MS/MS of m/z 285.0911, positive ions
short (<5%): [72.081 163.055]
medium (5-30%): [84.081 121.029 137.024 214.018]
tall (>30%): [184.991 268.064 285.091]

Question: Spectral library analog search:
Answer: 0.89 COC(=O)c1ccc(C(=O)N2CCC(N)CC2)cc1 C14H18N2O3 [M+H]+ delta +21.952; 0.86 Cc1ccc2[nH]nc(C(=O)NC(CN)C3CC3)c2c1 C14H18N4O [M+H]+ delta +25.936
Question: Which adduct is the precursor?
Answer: [M+H]+
Question: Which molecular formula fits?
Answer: C12H16N2O4S
Question: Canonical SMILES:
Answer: CC1C(N)CCN1S(=O)(=O)c1ccc2c(c1)OCO2
Question: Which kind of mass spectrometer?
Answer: Bruker timsTOF Pro 2
Question: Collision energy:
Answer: 20 eV
Question: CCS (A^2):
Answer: 163.4
